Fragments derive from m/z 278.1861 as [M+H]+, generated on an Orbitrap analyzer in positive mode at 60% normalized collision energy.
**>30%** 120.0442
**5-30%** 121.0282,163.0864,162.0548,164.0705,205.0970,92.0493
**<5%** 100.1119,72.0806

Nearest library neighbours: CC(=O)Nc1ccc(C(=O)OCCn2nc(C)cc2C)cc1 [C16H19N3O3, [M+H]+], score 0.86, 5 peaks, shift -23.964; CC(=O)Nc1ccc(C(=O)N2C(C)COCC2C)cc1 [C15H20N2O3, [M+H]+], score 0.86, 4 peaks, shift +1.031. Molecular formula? C15H23N3O2. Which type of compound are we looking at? Benzene and substituted derivatives / Benzoic acids and derivatives. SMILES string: CCN(CC)CCNC(=O)c1ccc(NC(C)=O)cc1. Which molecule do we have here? N-Acetylprocainamide.
